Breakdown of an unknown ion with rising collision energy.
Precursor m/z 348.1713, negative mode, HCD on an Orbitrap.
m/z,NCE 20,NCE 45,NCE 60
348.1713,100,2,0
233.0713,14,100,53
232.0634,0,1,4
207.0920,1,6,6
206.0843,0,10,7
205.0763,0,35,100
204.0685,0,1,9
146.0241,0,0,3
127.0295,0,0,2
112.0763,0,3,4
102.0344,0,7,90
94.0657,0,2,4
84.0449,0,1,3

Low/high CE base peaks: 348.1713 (C21H22N3O2-) / 205.0763 (C14H9N2-).
adduct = [M-H]-
fragments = 233.0713 C15H9N2O-; 206.0843 C14H10N2-; 205.0763 C14H9N2-
formula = C21H23N3O2
smiles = c1ccc2[nH]c(-c3ccccc3)c(NC(=O)N3CC(O)CCC3C)c2c1
name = rac-(2R,5S)-5-hydroxy-2-methyl-N-(2-phenyl-1H-indol-3-yl)piperidine-1-carboxamide
